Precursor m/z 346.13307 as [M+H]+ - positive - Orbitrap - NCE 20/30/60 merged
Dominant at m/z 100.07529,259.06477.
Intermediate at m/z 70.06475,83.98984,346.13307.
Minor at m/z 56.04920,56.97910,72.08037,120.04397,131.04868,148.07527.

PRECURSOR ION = C16H20N5O2S+
NEUTRAL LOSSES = C4H9NO (morpholine) to 259.06477
FORMULA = C16H19N5O2S
GROUPS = tertiary amine, benzene ring, morpholine
SMILES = C1CN(Cc2nnc3sc(-c4ccccc4OCC)nn23)CCO1
